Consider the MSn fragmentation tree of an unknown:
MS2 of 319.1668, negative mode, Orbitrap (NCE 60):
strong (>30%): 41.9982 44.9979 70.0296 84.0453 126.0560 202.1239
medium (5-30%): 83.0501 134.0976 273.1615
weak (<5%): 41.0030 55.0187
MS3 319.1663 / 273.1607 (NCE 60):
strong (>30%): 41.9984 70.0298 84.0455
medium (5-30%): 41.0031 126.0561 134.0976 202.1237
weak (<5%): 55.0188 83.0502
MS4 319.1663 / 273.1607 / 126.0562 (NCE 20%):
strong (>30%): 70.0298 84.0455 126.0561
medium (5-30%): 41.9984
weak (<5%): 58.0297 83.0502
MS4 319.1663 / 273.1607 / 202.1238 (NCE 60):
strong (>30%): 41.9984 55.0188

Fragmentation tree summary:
C17H23N2O4-, minus CH2O2 gives C16H21N2O2-, minus C10H13N gives C6H8NO2-
C17H23N2O4-, minus CH2O2 gives C16H21N2O2-, minus C3H5NO gives C13H16NO-
Adduct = [M+HCOO]-
Formula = C16H22N2O2
Smiles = CCc1cc(NC(=O)C2(C)CCC(=O)NC2)ccc1C
